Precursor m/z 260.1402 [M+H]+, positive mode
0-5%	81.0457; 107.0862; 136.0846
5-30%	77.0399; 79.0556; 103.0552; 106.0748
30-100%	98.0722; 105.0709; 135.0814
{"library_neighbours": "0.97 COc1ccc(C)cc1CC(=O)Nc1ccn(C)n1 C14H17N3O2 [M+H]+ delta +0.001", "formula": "C14H17N3O2", "fragments": "135.0814 C9H11O+, 107.0862 C8H11+, 105.0709 C8H9+, 103.0552 C8H7+, 98.0722 C4H8N3+, 81.0457 C4H5N2+, 79.0556 C6H7+, 77.0399 C6H5+", "diagnostic_ions": "77.0399 = phenyl", "rdbe": "8", "smiles": "COc1ccc(C)cc1CC(=O)Nc1cc(C)n[nH]1", "name": "2-(2-methoxy-5-methylphenyl)-N-(3-methyl-1H-pyrazol-5-yl)acetamide", "instrument": "Bruker timsTOF Pro 2", "collision_energy": "40 eV", "ccs": "163.3"}
